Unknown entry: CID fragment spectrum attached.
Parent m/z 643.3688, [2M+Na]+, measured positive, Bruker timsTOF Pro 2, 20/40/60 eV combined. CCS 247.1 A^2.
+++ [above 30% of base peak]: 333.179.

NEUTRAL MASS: 310.1893
FORMULA: C16H26N2O4
RDBE: 5
SMILES: O=C(O)C1CCCN(C(=O)CCNC(=O)C2CCCCC2)C1
